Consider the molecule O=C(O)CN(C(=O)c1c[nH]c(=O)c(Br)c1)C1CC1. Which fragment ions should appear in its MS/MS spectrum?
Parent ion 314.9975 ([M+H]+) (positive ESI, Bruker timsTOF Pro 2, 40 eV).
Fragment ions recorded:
       m/z  intensity
  172.9471         34
  173.9375         32
  199.9346        100
  217.9449         28
  240.9608         49
